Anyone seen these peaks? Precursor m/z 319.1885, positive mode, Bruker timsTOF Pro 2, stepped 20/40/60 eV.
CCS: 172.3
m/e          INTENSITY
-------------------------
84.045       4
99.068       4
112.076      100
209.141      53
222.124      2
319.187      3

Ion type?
[M+H]+
Monoisotopic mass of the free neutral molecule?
318.1804
What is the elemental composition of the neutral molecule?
C15H22N6O2
What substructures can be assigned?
tertiary amine, morpholine
Canonical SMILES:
n1cnc(CN2CCOC(C)C2c2nc(C3CC3)no2)n1CC
